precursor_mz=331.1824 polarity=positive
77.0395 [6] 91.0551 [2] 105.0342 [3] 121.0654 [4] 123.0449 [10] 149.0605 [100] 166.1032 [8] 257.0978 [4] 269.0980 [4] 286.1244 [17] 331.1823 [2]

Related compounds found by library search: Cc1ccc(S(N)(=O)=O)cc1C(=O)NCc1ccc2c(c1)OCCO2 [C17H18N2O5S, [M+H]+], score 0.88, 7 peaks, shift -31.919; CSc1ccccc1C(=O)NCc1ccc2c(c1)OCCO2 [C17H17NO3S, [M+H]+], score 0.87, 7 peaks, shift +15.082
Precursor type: [M+H]+
What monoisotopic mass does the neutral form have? 330.1744
Which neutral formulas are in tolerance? C21H27ClO (+0.2 ppm), C11H25ClF2N6O (+1.5 ppm), C10H25F2N6O2P (+2.0 ppm), C19H23FN2O2 (+2.3 ppm), C14H29F2O4P (-6.1 ppm); 40 CHNOPSFCl formulas within 10 ppm
Suggest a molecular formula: C19H23FN2O2
Assigned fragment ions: 286.1244 C17H17FNO2+, 149.0605 C9H9O2+, 123.0449 C7H7O2+
What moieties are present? secondary amine, tertiary amine, benzene ring, aryl fluoride
What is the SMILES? CN(C)C(CNCc1ccc2c(c1)OCCO2)c1cccc(F)c1
Which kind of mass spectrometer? Bruker timsTOF Pro 2
Collision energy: 20/40/60 eV combined
Collision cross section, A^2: 176.4
